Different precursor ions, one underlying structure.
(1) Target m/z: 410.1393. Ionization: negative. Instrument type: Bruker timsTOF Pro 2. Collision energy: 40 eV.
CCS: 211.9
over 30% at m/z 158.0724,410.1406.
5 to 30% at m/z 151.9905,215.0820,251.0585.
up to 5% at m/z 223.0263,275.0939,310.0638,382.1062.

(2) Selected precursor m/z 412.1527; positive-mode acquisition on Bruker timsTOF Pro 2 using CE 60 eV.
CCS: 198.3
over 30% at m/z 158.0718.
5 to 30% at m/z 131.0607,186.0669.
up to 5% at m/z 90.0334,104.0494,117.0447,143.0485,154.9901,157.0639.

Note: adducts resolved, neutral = 411.1466 from 410.1393 as [M-H]-; 411.1454 from 412.1527 as [M+H]+.
- State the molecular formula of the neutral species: C21H22ClN5O2
- Major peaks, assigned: from the [M+H]+ precursor, 186.0669 C10H8N3O+; 158.0718 C9H8N3+
- Proposed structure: CCN(CC)C(=O)c1ccc(NC(=O)c2cncc(-c3cnn(C)c3)c2)cc1Cl
